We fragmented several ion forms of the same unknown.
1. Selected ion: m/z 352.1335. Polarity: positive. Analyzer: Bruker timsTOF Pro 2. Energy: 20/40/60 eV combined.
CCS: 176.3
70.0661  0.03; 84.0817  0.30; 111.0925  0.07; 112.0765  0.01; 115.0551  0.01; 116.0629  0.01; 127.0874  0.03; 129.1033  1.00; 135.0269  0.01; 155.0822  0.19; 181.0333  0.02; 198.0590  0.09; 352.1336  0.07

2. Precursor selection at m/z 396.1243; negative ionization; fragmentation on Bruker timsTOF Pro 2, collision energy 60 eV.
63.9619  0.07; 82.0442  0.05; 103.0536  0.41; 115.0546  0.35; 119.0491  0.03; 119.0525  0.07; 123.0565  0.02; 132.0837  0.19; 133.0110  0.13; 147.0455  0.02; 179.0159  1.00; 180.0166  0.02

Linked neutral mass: 351.1262 from 352.1335 as [M+H]+, 351.1261 from 396.1243 as [M+HCOO]-
1. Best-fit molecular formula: C16H21N3O4S
2. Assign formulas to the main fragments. from the [M+H]+ precursor, 198.0590 C9H12NO2S+, 155.0822 C7H11N2O2+, 129.1033 C6H13N2O+, 111.0925 C6H11N2+, 84.0817 C5H10N+
3. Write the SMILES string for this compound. CN1CCCC(NC(=O)NCC2CS(=O)(=O)c3ccccc32)C1=O
